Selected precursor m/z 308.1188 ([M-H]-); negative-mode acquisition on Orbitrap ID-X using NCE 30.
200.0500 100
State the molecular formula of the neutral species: C13H19N5O2S
Structure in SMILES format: CCc1cc(CNS(=O)(=O)c2cn3c(n2)CCCC3)[nH]n1
